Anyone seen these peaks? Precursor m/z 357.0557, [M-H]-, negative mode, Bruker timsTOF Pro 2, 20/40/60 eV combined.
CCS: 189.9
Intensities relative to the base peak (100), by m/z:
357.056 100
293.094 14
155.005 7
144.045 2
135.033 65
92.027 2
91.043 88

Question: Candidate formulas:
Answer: C17H14N2O5S (+1.8 ppm), C10H14F3N4O5P (-6.7 ppm), C13H18Cl2F2N2O3 (-9.2 ppm); 146 CHNOPSFCl formulas within 10 ppm
Question: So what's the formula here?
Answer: C17H14N2O5S
Question: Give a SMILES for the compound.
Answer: NS(=O)(=O)c1ccc(C(=O)OCc2ncc(-c3ccccc3)o2)cc1
